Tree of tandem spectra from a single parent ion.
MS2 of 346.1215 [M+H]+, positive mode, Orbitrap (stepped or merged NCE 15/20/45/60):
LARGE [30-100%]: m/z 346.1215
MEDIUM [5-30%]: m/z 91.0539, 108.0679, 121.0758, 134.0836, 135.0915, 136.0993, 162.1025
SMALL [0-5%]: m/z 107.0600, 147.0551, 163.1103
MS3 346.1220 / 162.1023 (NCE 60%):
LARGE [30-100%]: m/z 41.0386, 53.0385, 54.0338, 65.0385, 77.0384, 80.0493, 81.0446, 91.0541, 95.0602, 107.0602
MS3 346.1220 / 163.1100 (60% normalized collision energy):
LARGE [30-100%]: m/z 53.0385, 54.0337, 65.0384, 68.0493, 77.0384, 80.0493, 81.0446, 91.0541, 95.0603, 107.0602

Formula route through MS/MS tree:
C17H20N3O3S+, minus C8H8O3S gives C9H12N3+
C17H20N3O3S+, minus C8H7O3S gives C9H13N3+
Neutral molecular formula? C17H19N3O3S. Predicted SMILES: C(C)(=O)c1ccc(S(=O)(=O)N2CCn3nc(C4CC4)cc3C2)cc1.
